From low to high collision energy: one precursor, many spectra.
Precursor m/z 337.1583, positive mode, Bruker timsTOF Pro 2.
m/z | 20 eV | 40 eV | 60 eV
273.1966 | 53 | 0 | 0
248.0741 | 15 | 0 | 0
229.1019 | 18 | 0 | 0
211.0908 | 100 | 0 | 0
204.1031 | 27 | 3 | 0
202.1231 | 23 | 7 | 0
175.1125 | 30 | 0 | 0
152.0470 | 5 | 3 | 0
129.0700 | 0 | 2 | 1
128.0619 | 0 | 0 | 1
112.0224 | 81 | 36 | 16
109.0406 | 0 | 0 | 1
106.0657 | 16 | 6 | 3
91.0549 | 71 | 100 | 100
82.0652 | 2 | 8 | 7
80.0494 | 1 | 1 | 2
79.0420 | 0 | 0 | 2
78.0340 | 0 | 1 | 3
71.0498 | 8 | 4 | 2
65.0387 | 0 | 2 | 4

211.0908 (C10H15N2OS+) rules the low-energy spectrum, and 91.0549 (C7H7+) rules the high-energy one.
Adduct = [M+H]+
Fragments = 248.0741 C13H14NO2S+; 229.1019 C10H17N2O2S+; 211.0908 C10H15N2OS+; 112.0224 C5H6NS+; 106.0657 C7H8N+; 91.0549 C7H7+
Formula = C17H24N2O3S
Smiles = CN(C(=O)C1CCN(S(=O)(=O)Cc2ccccc2)CC1)C1CC1
Name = N-cyclopropyl-N-methyl-1-phenylmethanesulfonylpiperidine-4-carboxamide
